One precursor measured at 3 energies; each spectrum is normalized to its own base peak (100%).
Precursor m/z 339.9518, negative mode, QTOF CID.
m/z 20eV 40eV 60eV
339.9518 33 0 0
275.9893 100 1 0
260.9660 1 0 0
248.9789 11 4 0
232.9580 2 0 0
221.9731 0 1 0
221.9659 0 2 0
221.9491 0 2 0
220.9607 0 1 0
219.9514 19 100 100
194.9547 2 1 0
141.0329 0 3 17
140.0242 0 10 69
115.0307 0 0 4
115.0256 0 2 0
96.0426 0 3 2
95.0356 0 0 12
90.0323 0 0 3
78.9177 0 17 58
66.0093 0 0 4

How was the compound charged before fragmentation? [M-H]-. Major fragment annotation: 95.0356 C3H3N4-, 78.9177 Br-. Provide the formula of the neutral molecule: C10H8BrN5O2S. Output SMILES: Cn1ncnc1NS(=O)(=O)c1cccc(Br)c1C#N.
